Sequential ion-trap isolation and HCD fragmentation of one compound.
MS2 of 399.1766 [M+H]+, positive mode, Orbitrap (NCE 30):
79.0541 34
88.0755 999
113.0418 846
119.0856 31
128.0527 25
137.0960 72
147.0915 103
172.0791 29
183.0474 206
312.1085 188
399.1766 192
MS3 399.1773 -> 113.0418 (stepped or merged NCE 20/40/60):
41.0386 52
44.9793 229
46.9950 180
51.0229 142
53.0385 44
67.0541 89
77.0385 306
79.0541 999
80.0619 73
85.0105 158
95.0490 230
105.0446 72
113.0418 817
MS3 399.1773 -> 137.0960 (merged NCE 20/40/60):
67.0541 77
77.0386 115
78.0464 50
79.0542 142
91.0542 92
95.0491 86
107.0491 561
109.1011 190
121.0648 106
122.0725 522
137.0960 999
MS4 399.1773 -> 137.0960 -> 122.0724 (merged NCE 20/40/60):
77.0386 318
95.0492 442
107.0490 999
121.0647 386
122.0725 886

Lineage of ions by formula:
C19H31N2O3S2+ -(C13H22N2O3S)-> C6H9S+
C19H31N2O3S2+ -(C10H18N2O2S2)-> C9H13O+ -(CH3)-> C8H10O+
Question: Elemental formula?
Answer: C19H30N2O3S2
Question: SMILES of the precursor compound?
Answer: Cc1cc(C)c(S(=O)(=O)NCC2(N3CCOCC3)CCSCC2)cc1C
